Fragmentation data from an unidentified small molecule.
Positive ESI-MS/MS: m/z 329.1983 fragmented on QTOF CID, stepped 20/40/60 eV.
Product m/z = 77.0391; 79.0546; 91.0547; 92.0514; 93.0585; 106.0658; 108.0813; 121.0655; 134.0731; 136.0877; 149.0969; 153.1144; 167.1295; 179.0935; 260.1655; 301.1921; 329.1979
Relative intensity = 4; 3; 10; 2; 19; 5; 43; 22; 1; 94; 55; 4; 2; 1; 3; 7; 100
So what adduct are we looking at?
[M+H]+
Any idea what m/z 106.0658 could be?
C7H8N+
Loss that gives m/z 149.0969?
C8H12N4O
Fingerprint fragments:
77.0391 = phenyl
What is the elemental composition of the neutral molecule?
C18H24N4O2
Give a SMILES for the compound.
COc1ccccc1C(C)(C)C(=O)NC1CCc2nnn(C)c2C1
Common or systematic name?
2-(2-methoxyphenyl)-2-methyl-N-(1-methyl-4,5,6,7-tetrahydro-1H-1,2,3-benzotriazol-6-yl)propanamide
